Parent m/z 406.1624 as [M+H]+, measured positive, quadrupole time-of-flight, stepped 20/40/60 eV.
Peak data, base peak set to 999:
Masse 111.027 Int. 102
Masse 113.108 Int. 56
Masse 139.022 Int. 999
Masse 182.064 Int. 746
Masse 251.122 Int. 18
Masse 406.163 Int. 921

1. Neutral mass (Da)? 405.1545
2. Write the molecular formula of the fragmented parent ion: C20H28N3O2S2+
3. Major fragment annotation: 182.064 C9H12NOS+; 139.022 C7H7OS+; 113.108 C6H13N2+; 111.027 C6H7S+
4. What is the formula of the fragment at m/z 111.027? C6H7S+
5. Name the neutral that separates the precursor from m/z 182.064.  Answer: C11H16N2OS
6. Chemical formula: C20H27N3O2S2
7. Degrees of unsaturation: 9
8. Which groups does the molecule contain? amide; tertiary amine; piperazine; thiophene
9. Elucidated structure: Cc1scc(C(=O)NCCN2CCN(C(=O)c3csc(C)c3C)CC2)c1C
